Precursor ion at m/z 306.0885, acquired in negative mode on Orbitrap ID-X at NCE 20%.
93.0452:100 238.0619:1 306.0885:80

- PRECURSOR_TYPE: [M-H]-
- Proposed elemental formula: C17H13N3O3
- Suggested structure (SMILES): O=C(Nc1ccccc1C(=O)Nc1ccncc1)c1ccco1
